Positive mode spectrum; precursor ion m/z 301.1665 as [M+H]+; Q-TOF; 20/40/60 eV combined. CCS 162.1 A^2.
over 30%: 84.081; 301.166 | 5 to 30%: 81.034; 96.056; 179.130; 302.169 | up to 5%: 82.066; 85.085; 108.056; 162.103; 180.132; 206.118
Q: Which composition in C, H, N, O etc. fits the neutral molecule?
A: C16H20N4O2
Q: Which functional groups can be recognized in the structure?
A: amide, piperidine, furan
Q: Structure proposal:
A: O=C(CCc1ccco1)N1CCC(Nc2cccnn2)CC1
